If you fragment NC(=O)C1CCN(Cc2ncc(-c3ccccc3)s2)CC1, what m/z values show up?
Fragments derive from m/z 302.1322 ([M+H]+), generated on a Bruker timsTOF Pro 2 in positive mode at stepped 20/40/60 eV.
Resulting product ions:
mz <- c(302.1330, 285.1064, 174.0380, 147.0274, 141.1027, 134.0189, 98.0603, 96.0813)
abundance <- c(476, 256, 1000, 233, 879, 185, 137, 111)
assignment <- c("C16H20N3OS+", "C16H17N2OS+", "C10H8NS+", NA, "C7H13N2O+", NA, "C5H8NO+", "C6H10N+")
Collision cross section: 174.8
